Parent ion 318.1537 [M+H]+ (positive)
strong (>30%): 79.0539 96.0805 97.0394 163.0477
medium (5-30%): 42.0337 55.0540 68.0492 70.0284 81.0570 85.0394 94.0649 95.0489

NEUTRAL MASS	317.1463
CANDIDATE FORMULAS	C13H18F3N5O (+0.2 ppm), C8H24FN7OS2 (-1.1 ppm), C11H23N7S2 (+2.5 ppm), C12H25F2NO4S (-2.6 ppm), C10H19F4N5O2 (-3.4 ppm); 18 CHNOPSFCl formulas within 5 ppm
FORMULA	C13H18F3N5O
SMILES	Cn1nc(C(F)(F)F)cc1CNC(=O)N1CC2CCC2(N)C1
INSTRUMENT	Orbitrap ID-X
COLLISION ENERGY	60% (normalized)
